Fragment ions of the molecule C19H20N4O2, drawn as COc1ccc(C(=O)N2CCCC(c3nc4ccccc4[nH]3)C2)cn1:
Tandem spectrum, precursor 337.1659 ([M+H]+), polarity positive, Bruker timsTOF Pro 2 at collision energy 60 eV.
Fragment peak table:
79.019 53, 80.050 133, 93.021 270, 95.013 627, 108.045 544, 136.040 999, 169.077 69, 170.084 81
